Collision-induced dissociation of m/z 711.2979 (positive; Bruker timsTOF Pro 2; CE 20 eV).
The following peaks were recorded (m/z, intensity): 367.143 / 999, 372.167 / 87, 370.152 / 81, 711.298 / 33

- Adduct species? [2M+Na]+
- What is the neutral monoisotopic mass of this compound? 344.1536
- Give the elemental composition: C19H21FN2O3
